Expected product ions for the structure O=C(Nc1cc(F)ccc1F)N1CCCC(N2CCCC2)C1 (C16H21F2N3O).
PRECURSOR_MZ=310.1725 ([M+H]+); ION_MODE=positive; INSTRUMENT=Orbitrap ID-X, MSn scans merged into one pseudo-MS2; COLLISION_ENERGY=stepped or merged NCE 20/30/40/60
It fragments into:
56.0493:33[C3H6N+] 67.0541:17[C5H7+] 84.0806:100[C5H10N+] 110.0599:13[C6H8NO+] 112.0756:14[C6H10NO+] 181.1335:89[C10H17N2O+] 239.0990:49[C12H13F2N2O+] 310.1725:72[C16H22F2N3O+]
